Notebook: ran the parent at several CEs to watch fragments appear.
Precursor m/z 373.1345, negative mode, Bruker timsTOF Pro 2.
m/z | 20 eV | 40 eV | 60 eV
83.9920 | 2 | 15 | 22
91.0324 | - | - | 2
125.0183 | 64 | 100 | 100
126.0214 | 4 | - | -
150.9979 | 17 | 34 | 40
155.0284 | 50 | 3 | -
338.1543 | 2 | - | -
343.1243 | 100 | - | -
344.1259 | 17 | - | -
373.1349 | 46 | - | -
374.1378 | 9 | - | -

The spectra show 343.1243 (C17H19N4O2S-) as the strongest signal at low energy, with 125.0183 (C5H5N2S-) taking its place at high energy.
- Precursor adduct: [M-H]-
- Which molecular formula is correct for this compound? C18H22N4O3S
- Compound: N,N-dimethyl-3-{2-[({4H,6H,7H-pyrano[4,3-d][1,3]thiazol-2-yl}carbamoyl)amino]ethyl}benzamide
- Give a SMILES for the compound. CN(C)C(=O)c1cccc(CCNC(=O)Nc2nc3c(s2)COCC3)c1
